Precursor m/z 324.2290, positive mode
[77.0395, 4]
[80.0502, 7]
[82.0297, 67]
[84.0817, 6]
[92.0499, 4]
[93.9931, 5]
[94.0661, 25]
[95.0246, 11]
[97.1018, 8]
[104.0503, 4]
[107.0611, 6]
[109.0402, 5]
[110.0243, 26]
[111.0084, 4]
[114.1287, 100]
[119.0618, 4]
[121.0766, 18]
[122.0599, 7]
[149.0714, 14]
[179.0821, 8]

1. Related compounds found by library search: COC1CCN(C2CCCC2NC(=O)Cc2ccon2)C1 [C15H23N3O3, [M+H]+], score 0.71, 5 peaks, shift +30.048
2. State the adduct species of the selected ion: [M+H]+
3. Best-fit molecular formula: C17H29N3O3
4. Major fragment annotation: 179.0821 C9H11N2O2+; 149.0714 C8H9N2O+; 121.0766 C7H9N2+; 114.1287 C7H16N+; 110.0243 C5H4NO2+; 95.0246 C4H3N2O+; 94.0661 C6H8N+; 82.0297 C4H4NO+
5. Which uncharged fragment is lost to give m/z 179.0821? C8H19NO
6. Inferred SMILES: CCC1CCCN(C(C)(C)CNC(=O)c2conc2COC)C1
7. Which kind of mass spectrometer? Bruker timsTOF Pro 2
8. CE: 60 eV
9. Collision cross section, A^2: 177.6
